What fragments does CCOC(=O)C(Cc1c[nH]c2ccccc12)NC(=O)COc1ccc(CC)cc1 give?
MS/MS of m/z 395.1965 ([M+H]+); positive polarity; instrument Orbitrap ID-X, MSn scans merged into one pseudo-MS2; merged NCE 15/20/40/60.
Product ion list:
Dominant, > 30 %	321.1598
Intermediate, 5–30 %	79.0540 / 107.0852 / 115.0541 / 130.0650 / 133.0758 / 135.0803 / 143.0728 / 144.0805 / 154.0648 / 158.0835 / 170.0600 / 171.0916 / 216.1019 / 349.1545 / 395.1964
